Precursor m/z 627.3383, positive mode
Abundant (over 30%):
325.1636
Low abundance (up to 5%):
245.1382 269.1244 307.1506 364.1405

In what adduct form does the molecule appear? [2M+Na]+. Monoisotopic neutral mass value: 302.1743. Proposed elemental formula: C16H22N4O2. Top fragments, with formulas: 325.1636 C16H22N4NaO2+. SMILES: C1(Cc2nnc(CC)o2)CCC(NC(=O)c2c[nH]cc2C)C1. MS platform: Bruker timsTOF Pro 2. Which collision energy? 60 eV. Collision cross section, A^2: 245.9.
